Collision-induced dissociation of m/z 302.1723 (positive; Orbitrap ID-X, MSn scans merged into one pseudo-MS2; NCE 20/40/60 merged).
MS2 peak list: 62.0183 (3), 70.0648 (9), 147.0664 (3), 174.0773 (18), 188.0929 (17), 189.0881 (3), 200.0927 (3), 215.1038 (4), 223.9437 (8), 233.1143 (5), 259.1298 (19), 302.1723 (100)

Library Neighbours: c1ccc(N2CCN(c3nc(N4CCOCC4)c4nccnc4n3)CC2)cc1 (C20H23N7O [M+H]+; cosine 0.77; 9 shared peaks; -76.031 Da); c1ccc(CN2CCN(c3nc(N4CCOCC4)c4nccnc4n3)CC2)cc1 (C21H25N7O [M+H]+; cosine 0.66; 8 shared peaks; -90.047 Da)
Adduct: [M+NH4]+
Candidate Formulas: C14H16N6O (-0.3 ppm), C10H21FN2O6 (+0.4 ppm), C11H25O6P (-1.4 ppm), C19H18F2 (+2.9 ppm); 13 CHNOPSFCl formulas within 5 ppm
Formula: C14H16N6O
Fragments: 189.0881 C8H9N6+; 174.0773 C8H8N5+
Smiles: Cn1ncc2c(Nc3ccccc3)nc(NCCO)nc21
